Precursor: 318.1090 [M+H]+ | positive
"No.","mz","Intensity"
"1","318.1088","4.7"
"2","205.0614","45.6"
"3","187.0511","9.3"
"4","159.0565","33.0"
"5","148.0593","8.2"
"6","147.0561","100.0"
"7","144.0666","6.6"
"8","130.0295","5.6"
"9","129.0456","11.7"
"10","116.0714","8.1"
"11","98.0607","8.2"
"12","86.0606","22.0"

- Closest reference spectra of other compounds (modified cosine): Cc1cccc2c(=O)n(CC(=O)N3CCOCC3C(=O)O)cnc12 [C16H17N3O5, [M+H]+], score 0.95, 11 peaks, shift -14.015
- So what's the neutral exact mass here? 317.1012
- Which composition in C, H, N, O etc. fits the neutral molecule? C15H15N3O5
- Major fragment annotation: 187.0511 C10H7N2O2+, 159.0565 C9H7N2O+, 147.0561 C8H7N2O+, 129.0456 C8H5N2+, 86.0606 C4H8NO+
- What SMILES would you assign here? OC(=O)C1COCCN1C(=O)Cn1cnc2ccccc2c1=O
- Instrument: Bruker timsTOF Pro 2
- CE: 40 eV
- CCS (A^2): 172.4
